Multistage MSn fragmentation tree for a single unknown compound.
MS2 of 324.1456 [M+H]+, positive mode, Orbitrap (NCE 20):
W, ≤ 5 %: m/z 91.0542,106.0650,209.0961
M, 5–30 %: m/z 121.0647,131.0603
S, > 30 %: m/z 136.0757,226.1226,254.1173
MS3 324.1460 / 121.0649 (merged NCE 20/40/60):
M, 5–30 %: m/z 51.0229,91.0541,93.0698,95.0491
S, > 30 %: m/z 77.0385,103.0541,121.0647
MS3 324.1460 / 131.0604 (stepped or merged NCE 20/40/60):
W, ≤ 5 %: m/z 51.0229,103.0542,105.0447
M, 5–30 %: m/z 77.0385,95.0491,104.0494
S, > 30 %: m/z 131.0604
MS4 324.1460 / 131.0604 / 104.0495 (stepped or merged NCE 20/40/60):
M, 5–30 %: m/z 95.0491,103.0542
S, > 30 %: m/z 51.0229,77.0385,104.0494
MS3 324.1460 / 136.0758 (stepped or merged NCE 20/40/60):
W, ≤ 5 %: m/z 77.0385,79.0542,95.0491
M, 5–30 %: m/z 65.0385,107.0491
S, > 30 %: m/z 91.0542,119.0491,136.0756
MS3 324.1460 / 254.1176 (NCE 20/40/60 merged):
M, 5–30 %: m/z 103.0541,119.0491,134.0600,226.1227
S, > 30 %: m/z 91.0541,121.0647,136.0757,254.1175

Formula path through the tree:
C17H18N5O2+, minus C9H9N5O gives C8H9O+
C17H18N5O2+, minus C9H8N4O gives C8H10NO+
C17H18N5O2+, minus CH2N4 gives C16H16NO2+
formula: C17H17N5O2
smiles: C(CNC(=O)C(c1ccccc1)n1cnnn1)c1ccc(O)cc1
